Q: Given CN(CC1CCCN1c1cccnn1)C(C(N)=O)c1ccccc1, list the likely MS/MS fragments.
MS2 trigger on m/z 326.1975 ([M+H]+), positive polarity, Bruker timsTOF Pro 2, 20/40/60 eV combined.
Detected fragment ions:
Intense [above 30% of base peak]: 162.103. Moderate [5-30%]: 120.056; 134.072; 326.198. Faint [below 5%]: 108.056.
CCS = 172.3
